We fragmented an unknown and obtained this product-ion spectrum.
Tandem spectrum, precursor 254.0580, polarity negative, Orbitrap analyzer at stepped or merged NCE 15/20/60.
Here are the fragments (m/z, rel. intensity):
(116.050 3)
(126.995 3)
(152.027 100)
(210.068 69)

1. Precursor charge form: [M-H]-
2. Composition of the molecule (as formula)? C12H14ClNO3
3. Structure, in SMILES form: O=C(O)C(c1ccc(Cl)cc1)N1CCOCC1
4. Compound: (4-Chloro-phenyl)-morpholin-4-yl-acetic acid
